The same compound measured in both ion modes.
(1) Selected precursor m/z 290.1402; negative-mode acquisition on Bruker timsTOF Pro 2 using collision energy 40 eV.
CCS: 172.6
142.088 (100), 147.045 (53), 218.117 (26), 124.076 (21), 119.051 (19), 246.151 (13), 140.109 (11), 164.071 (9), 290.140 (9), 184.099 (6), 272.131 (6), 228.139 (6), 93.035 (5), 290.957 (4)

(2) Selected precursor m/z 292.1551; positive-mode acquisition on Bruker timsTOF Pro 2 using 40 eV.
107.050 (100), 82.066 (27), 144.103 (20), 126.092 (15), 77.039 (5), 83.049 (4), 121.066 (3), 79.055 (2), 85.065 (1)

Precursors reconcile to 291.1475 from 290.1402 as [M-H]-; 291.1478 from 292.1551 as [M+H]+.
{"formula": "C16H21NO4", "fragments": "from the [M+H]+ precursor, 144.103 C7H14NO2+; 126.092 C7H12NO+; 107.050 C7H7O+; 82.066 C5H8N+; 77.039 C6H5+", "smiles": "O=C(O)CC1CCN(C(=O)CCc2ccc(O)cc2)CC1"}
